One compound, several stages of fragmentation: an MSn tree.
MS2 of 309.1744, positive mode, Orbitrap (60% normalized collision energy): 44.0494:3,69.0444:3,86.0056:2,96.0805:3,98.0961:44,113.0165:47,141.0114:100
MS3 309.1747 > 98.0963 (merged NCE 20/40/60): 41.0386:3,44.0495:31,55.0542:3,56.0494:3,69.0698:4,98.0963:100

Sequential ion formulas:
C15H25N4OS+ -(C9H13N3OS)-> C6H12N+
Adduct	[M+H]+
Formula	C15H24N4OS
Smiles	CNc1ncc(C(=O)N2CCCC(N3CCCC3)CC2)s1
